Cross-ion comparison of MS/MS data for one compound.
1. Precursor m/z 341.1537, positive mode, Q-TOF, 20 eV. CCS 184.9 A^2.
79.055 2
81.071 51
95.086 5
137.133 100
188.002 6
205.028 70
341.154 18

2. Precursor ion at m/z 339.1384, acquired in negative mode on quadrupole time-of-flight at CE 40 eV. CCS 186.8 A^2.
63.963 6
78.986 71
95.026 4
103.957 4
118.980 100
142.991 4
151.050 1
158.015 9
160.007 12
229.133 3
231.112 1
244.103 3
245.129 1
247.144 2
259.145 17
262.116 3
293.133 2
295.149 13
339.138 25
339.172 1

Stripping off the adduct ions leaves 340.1464 from 341.1537 as [M+H]+, 340.1457 from 339.1384 as [M-H]-.
{"formula": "C16H24N2O4S", "fragments": "from the [M-H]- precursor, 295.149 C15H23N2O2S-; 259.145 C15H19N2O2-; 160.007 C5H6NO3S-; 158.015 C5H6N2O2S-; 78.986 CH3O2S-", "smiles": "CC1(C)C2CCC1(C)C(NC(=O)c1coc(CS(C)(=O)=O)n1)C2", "name": "2-(methanesulfonylmethyl)-N-{1,7,7-trimethylbicyclo[2.2.1]heptan-2-yl}-1,3-oxazole-4-carboxamide"}
